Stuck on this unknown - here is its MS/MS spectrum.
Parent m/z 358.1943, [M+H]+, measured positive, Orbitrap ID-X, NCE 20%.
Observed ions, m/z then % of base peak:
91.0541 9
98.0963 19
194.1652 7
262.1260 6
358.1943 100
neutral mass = 357.1875
precursor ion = C20H28N3OS+
fragments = 262.1260 C15H20NOS+; 194.1652 C11H20N3+; 98.0963 C6H12N+; 91.0541 C7H7+
diagnostic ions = 91.0541 = benzyl/tropylium
formula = C20H27N3OS
rdbe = 9
groups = amide; thioether; benzene ring; piperidine; pyrazole
smiles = Cc1cc(C)n(CC2CCN(C(=O)CSCc3ccccc3)CC2)n1
